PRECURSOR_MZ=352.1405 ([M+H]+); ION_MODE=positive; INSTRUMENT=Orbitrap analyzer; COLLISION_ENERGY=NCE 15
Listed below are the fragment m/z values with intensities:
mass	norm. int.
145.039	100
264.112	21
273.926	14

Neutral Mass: 351.1331
Precursor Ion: C18H18N5O3+
Formula: C18H17N5O3
Rdbe: 13
Smiles: COC(=O)C(Cc1ccccc1)NC(=O)c1cccc(-n2cnnn2)c1
